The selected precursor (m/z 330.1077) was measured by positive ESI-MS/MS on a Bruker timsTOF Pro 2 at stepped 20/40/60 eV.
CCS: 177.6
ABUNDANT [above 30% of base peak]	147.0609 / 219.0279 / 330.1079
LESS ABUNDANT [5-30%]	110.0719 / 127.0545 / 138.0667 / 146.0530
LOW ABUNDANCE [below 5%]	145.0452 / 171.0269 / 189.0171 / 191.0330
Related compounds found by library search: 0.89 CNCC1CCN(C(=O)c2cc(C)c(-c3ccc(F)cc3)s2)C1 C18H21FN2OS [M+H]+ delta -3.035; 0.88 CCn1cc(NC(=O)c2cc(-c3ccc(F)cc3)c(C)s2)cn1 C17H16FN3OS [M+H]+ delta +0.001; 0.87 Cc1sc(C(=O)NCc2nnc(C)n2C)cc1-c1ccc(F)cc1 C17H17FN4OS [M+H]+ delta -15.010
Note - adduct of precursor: [M+H]+
Neutral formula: C17H16FN3OS
What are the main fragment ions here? 219.0279 C12H8FOS+, 191.0330 C11H8FS+, 138.0667 C6H8N3O+
Elucidated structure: Cc1cc(C(=O)N(C)c2cnn(C)c2)sc1-c1ccc(F)cc1
